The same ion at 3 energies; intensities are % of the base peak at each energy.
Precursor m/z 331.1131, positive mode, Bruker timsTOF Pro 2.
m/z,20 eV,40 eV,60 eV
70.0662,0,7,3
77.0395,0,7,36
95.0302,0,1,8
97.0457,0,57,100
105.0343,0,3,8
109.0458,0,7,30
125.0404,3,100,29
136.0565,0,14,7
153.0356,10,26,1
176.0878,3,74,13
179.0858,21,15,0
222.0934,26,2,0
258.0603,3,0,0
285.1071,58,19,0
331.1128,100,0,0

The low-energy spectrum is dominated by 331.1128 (C14H20FN2O4S+), the high-energy spectrum by 97.0457 (C6H6F+).
ADDUCT	[M+H]+
FRAGMENTS	285.1071 C13H18FN2O2S+, 222.0934 C12H13FNO2+, 176.0878 C11H11FN+, 153.0356 C8H6FO2+, 136.0565 C8H7FN+, 125.0404 C7H6FO+, 109.0458 C7H6F+, 97.0457 C6H6F+
FORMULA	C14H19FN2O4S
SMILES	CCNS(=O)(=O)C1CCN(C(C(=O)O)c2ccccc2F)C1
